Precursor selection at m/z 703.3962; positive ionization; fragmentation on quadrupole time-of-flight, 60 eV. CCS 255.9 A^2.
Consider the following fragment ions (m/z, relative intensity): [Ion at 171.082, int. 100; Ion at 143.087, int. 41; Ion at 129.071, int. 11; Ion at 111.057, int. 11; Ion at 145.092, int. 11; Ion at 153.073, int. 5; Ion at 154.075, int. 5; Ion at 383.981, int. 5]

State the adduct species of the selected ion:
[2M+H]+
Molecular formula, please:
C21H25N3O2
Deduce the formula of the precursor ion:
C42H51N6O4+
Fragment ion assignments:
171.082 C12H11O+; 143.087 C11H11+; 129.071 C10H9+
Connectivity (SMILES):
CC(C)C(NC(=O)C1CC12CCc1ccccc12)c1nc(C2CC2)no1
